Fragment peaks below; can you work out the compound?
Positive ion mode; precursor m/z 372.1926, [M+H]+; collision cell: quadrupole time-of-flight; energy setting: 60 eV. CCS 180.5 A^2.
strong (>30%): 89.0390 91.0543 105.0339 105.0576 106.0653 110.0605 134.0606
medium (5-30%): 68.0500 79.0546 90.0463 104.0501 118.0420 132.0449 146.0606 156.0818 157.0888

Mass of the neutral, [M+H]+ basis: 372.1926 - 1.0073 = 371.1853 Da
Even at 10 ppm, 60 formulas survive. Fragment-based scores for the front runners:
C13H25N9O2S +0.4 ppm, 100%
C20H25N3O4 +2.2 ppm, 100%
C18H22FN7O -4.5 ppm, 100%
C14H26N7O3P +5.0 ppm, 100%
C20H25F4NO -5.1 ppm, 100%
Equal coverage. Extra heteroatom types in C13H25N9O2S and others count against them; C20H25N3O4 stands (+2.2 ppm, RDBE 10).
Fragment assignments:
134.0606 C8H8NO+, loss of C12H18N2O3
110.0605 C6H8NO+, loss of C14H18N2O3
106.0653 C7H8N+, loss of C13H18N2O4
91.0543 C7H7+, loss of C13H19N3O4; benzyl/tropylium
89.0390 C7H5+, loss of C13H21N3O4
Taken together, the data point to C1CN(C(=O)c2ccc(CNC(=O)CCc3c(C)noc3C)cc2)CCO1 (C20H25N3O4).
